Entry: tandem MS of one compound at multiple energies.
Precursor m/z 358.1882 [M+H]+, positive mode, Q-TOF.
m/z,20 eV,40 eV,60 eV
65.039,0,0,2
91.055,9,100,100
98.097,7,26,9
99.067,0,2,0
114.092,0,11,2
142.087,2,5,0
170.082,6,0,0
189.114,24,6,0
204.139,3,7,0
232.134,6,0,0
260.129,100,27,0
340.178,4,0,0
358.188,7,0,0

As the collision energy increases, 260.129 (C15H18NO3+) gives way to 91.055 (C7H7+) as the dominant ion.
{"formula": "C18H23N5O3", "smiles": "n1cnn(C)c1NC(=O)CN1CCCCC(OCc2ccccc2)C1=O"}
